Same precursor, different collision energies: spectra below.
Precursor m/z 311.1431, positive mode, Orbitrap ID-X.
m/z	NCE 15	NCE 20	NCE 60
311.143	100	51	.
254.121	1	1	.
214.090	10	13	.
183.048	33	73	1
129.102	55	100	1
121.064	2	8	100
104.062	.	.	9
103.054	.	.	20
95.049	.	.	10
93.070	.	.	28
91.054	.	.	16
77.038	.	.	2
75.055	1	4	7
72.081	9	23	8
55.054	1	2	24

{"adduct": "[M+H]+", "fragments": "214.090 C10H16NO2S+, 183.048 C9H11O2S+, 129.102 C6H13N2O+, 103.054 C8H7+, 91.054 C7H7+, 72.081 C4H10N+, 55.054 C4H7+", "formula": "C15H22N2O3S", "smiles": "CC(c1ccc(S(C)(=O)=O)cc1)N(C)C(=O)NC1CCC1"}
